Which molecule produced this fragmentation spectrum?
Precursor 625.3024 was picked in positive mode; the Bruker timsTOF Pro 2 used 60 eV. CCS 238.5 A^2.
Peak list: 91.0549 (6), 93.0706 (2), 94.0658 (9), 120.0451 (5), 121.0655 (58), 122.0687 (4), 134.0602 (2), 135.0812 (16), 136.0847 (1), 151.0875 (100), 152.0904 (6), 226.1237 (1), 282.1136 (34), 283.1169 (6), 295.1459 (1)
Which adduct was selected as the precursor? [2M+H]+. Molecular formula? C18H20N2O3. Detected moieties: amide, methoxy, benzene ring. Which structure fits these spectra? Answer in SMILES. CNC(=O)c1cccc(NC(=O)CCc2ccccc2OC)c1.
